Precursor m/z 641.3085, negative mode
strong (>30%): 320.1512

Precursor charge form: [2M-H]-
What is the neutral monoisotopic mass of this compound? 321.1576
Formula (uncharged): C17H23NO5
Which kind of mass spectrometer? Bruker timsTOF Pro 2
CE: 20 eV
CCS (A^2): 255.7
